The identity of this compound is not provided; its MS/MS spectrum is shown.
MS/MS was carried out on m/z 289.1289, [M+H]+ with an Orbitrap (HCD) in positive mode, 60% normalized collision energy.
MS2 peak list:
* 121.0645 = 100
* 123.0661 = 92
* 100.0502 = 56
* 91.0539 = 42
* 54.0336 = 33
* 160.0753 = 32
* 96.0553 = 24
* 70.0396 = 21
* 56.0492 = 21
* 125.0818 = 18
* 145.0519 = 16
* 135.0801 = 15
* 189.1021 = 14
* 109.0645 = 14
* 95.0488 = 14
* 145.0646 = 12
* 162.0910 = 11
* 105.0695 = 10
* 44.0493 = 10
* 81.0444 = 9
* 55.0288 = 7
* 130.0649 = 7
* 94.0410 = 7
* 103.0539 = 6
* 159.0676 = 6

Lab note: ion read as [M+H]+, so M = 289.1289 - 1.0073 = 288.1216 Da.
Candidates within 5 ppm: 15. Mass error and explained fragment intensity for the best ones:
C9H17ClN8O +0.8 ppm, 96%
C8H17N8O2P +1.4 ppm, 100%
C14H16N4O3 -2.1 ppm, 100%
Fragment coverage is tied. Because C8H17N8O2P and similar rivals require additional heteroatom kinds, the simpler C14H16N4O3 is chosen (-2.1 ppm; RDBE 9).
Peak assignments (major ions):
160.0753 C10H10NO+, loss of C4H7N3O2
123.0661 C5H7N4+, loss of C9H10O3
121.0645 C8H9O+, loss of C6H8N4O2
96.0553 C4H6N3+, loss of C10H11NO3
91.0539 C7H7+, loss of C7H10N4O3; benzyl/tropylium
70.0396 C2H4N3+, loss of C12H13NO3
54.0336 C3H4N+, loss of C11H13N3O3
Rough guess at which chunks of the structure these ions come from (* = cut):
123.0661 *N1CCn2cnnc2C1
121.0645 *C(*)c1cccc(OC)c1
70.0396 *c1nncn1*
Match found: C14H16N4O3 / c12nncn1CCN(C(=O)C(O)c1cccc(OC)c1)C2
